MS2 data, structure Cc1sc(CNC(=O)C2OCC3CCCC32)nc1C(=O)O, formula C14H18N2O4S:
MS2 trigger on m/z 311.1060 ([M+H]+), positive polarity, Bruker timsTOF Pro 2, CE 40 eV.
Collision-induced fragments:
> 30 %: [93.070 [C7H9+] 111.081 [C7H11O+]]
5–30 %: [67.054 [C5H7+] 77.038 [C6H5+] 81.070 [C6H9+] 91.054 [C7H7+] 138.002 [C6H4NOS+] 140.017 [C6H6NOS+] 155.028 [C6H7N2OS+] 156.011 [C6H6NO2S+]]
≤ 5 %: [79.054 [C6H7+] 109.065 [C7H9O+] 110.006 [C5H4NS+] 126.001 [C5H4NOS+] 247.090 [C13H15N2OS+] 293.097 [C14H17N2O3S+]]
Ion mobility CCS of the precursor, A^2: 171.0
